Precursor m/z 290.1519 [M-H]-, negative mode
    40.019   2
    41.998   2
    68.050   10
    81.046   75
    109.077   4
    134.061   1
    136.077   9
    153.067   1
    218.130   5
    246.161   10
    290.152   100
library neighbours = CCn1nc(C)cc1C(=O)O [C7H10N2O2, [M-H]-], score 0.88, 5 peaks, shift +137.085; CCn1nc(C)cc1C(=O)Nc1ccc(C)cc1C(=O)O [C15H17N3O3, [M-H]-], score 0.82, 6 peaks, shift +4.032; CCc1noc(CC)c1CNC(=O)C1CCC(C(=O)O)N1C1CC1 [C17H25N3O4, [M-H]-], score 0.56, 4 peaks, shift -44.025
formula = C15H21N3O3
rdbe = 7
smiles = CCn1nc(C)cc1C(=O)N1CCC2(CC1)CC2C(=O)O
instrument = Orbitrap ID-X
collision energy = merged NCE 20/30/60
